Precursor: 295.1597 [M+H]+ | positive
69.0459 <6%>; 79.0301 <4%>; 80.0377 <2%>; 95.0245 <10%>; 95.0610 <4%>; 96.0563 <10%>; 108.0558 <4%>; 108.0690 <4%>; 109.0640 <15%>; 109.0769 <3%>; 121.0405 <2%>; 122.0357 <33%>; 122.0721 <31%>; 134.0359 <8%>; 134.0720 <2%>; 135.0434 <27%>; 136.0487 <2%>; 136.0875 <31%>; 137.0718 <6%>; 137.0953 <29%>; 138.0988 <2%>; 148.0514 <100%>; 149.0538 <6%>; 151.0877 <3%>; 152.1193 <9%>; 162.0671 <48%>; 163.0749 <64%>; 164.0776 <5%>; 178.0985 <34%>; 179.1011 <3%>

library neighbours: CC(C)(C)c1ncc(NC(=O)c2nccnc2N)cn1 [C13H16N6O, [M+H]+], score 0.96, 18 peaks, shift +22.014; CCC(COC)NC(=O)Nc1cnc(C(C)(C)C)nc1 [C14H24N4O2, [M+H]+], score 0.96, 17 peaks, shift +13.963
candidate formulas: C14H22N4OS (+3.4 ppm), C16H20F2N2O (-6.6 ppm), C18H24ClF (-9.0 ppm); 21 CHNOPSFCl formulas within 10 ppm
formula: C14H22N4OS
smiles: CSC1(CNC(=O)Nc2cnc(C(C)(C)C)nc2)CC1
instrument: Bruker timsTOF Pro 2
collision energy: 60 eV
ccs: 179.0
